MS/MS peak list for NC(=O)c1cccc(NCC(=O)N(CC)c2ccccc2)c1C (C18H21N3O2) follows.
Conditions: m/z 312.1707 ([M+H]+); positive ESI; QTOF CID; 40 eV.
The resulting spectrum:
77.039  3 / 91.055  14 / 93.057  17 / 93.070  3 / 94.065  22 / 103.054  2 / 106.065  3 / 117.058  3 / 118.066  71 / 120.081  100 / 122.097  34 / 134.061  11 / 145.076  5 / 146.061  23 / 148.063  7 / 163.087  97
